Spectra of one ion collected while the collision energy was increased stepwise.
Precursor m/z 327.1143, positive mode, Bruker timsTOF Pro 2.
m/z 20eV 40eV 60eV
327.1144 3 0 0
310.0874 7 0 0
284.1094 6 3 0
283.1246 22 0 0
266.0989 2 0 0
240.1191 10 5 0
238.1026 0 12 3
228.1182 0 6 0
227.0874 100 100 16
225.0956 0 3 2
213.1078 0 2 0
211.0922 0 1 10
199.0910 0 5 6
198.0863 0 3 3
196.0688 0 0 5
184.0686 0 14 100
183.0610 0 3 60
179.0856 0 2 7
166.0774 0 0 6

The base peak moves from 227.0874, C15H12FO+, at the lowest energy to 184.0686, C13H9F+, at the highest.
Which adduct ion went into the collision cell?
[M+H-NH3]+
Anyone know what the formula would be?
C18H18FN3O3
Can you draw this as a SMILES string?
Cc1ccc(-c2ccc(C(=O)NC(C(N)=O)C(N)=O)c(F)c2)cc1C
